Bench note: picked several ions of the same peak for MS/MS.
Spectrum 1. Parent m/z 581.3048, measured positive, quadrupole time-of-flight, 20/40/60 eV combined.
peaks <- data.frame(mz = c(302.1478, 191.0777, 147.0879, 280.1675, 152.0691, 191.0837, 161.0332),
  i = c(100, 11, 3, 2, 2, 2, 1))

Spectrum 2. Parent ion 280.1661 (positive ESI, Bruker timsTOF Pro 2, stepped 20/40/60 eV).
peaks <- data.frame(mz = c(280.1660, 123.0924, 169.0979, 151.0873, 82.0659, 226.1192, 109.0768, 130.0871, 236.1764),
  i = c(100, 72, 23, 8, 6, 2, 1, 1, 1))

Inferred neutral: 279.1578 from 581.3048 as [2M+Na]+, 279.1588 from 280.1661 as [M+H]+
Formula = C14H21N3O3
Fragments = from the [2M+Na]+ precursor, 302.1478 C14H21N3NaO3+
Smiles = Cc1nn(C)c(C)c1CC(=O)N(CC(=O)O)CC1CC1
